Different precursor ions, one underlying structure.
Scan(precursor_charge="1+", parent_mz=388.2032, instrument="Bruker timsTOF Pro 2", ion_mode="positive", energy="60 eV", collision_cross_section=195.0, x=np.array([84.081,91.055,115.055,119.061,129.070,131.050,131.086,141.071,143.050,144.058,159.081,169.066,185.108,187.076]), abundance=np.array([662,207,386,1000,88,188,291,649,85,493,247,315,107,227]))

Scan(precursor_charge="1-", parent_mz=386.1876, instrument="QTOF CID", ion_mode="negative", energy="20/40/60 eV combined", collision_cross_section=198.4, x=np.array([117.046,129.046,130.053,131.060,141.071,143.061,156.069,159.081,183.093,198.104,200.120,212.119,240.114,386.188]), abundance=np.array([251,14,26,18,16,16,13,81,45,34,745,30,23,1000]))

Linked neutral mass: 387.1959 from 388.2032 as [M+H]+; 387.1949 from 386.1876 as [M-H]-
formula	C24H25N3O2
fragments	from the [M-H]- precursor, 200.120 C12H14N3-, 198.104 C12H12N3-, 183.093 C12H11N2-, 159.081 C11H11O-, 117.046 C7H5N2-
smiles	c1ccc2c(c1)C1(CCO2)CC1C(=O)N1CCCCC1c1nc2ccccc2[nH]1
